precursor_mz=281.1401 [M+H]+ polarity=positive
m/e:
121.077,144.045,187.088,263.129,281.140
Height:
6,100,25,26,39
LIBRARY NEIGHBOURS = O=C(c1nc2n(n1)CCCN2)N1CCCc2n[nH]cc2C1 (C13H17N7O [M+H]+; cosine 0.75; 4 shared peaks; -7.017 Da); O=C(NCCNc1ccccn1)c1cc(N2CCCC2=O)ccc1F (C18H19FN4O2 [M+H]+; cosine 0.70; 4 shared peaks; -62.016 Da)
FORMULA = C16H16N4O
PRECURSOR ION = C16H17N4O+
FRAGMENTS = 263.129 C16H15N4+; 187.088 C11H11N2O+; 144.045 C9H6NO+; 121.077 C7H9N2+
RDBE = 11
SMILES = O=C(NCCNc1ccccn1)c1ccc2cc[nH]c2c1
INSTRUMENT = Bruker timsTOF Pro 2
COLLISION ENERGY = 20 eV
CCS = 167.3
